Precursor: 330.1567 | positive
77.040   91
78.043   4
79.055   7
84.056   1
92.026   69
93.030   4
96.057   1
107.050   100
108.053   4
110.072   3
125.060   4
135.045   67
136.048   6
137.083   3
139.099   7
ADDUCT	[M+H]+
NEUTRAL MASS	329.1488
CANDIDATE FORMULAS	C16H19N5O3 (+1.9 ppm), C15H23NO7 (+6.0 ppm), C13H20F5N3O (-9.8 ppm); 40 CHNOPSFCl formulas within 10 ppm
FORMULA	C16H19N5O3
PRECURSOR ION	C16H20N5O3+
GROUPS	amide, methoxy, benzene ring
SMILES	COc1cccc(C(=O)NCC(=O)N2CCn3nc(C)nc3C2)c1
INSTRUMENT	Bruker timsTOF Pro 2
COLLISION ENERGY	60 eV
CCS	174.4
